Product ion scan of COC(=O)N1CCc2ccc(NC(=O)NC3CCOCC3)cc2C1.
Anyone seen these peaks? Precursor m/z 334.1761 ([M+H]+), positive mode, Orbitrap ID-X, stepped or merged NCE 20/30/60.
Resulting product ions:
major, above 30% of base peak	102.0910 [C5H12NO+]
moderate, 5-30%	43.0177 [C2H3O+] 57.0696 [C4H9+] 67.0539 [C5H7+] 85.0644 [C5H9O+] 149.1071 [C9H13N2+] 334.1766 [C17H24N3O4+]
minor, below 5%	233.0924 [C12H13N2O3+]
